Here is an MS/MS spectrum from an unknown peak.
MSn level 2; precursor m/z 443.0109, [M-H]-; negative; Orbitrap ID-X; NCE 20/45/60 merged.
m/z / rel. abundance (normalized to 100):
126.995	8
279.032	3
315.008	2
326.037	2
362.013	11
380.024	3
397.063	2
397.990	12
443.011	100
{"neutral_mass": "444.0199", "precursor_ion": "C22H14Cl3N2O2-", "fragments": "397.990 C21H11Cl3NO-, 362.013 C21H10Cl2NO-, 126.995 C6H4ClO-", "neutral_losses": "CH3NO (formamide (or NH3 + CO)) to 397.990", "formula": "C22H15Cl3N2O2", "rdbe": "15", "groups": "amide, phenol, nitrile, benzene ring, aryl chloride", "name": "ZT-1a", "smiles": "Cc1cc(C(C#N)c2ccc(Cl)cc2)c(Cl)cc1NC(=O)c1cc(Cl)ccc1O"}
